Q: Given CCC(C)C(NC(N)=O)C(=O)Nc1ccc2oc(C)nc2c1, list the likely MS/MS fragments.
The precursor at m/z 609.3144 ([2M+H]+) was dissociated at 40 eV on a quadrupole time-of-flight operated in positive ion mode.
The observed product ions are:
149.0725 | 1.00
129.1024 | 0.46
262.1548 | 0.13
157.0985 | 0.12
86.0985 | 0.09
157.1010 | 0.02
